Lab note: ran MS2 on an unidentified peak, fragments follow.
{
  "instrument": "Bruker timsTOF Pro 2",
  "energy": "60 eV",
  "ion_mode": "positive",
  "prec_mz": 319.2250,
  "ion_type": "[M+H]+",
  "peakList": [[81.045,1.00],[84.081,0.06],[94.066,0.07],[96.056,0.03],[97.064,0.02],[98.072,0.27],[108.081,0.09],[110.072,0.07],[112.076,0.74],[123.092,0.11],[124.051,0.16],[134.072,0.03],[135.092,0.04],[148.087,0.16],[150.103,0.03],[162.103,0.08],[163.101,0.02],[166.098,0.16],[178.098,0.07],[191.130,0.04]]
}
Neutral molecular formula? C16H26N6O. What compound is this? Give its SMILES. c1cnc(CN2CCCC(O)(Cc3nncn3C)C2)n1C(C)C.
